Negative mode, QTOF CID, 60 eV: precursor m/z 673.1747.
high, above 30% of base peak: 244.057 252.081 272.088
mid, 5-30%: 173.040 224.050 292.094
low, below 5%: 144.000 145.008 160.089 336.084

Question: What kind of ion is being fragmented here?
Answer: [2M-H]-
Question: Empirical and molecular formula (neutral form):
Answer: C12H17F2N3O4S
Question: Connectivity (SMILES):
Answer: CCn1cc(S(=O)(=O)N2CCC(F)(F)C(C(=O)O)C2)nc1C
